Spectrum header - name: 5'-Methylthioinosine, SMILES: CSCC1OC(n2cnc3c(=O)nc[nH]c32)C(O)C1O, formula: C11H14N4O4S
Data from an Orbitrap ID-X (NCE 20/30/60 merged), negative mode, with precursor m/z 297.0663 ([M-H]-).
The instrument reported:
{"mzs": [92.0251,108.0200,126.0306,135.0307,297.0646],
 "intensities": [16,8,9,100,44],
 "annotation": ["","","","C5H3N4O-","C11H13N4O4S-"]}
